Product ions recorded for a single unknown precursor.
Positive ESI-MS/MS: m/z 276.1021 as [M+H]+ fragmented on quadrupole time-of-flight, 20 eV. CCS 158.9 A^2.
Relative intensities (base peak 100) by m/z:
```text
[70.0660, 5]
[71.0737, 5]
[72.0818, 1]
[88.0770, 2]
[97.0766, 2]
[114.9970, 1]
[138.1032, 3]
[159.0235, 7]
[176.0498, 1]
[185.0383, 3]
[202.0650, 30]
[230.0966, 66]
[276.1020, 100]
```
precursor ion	C10H18N3O4S+
formula	C10H17N3O4S
rdbe	4
groups	carboxylic acid; sulfonamide; pyrazole
smiles	C(C)(C)C(NS(=O)(=O)c1ccnn1CC)C(=O)O
